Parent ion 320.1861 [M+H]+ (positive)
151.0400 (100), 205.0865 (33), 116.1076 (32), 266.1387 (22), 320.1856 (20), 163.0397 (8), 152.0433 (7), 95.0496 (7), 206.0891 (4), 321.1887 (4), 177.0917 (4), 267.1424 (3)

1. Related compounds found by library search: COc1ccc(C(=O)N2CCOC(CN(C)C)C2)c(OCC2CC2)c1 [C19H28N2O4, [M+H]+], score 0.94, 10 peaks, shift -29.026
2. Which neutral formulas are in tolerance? C18H25NO4 (+1.5 ppm), C8H23F2N7O4 (+2.7 ppm), C13H25F4NO3 (+5.5 ppm), C14H21N7O2 (+9.9 ppm); 21 CHNOPSFCl formulas within 10 ppm
3. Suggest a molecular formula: C18H25NO4
4. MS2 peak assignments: 266.1387 C14H20NO4+; 205.0865 C12H13O3+; 163.0397 C9H7O3+; 151.0400 C8H7O3+; 116.1076 C6H14NO+
5. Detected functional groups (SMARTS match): amide; methoxy; benzene ring
6. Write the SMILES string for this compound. COc1ccc(C(=O)N2CCOCCC2C)c(OCC2CC2)c1
7. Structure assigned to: 4-[2-(cyclopropylmethoxy)-4-methoxybenzoyl]-5-methyl-1,4-oxazepane
8. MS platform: Bruker timsTOF Pro 2
9. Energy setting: stepped 20/40/60 eV
10. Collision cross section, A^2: 176.0
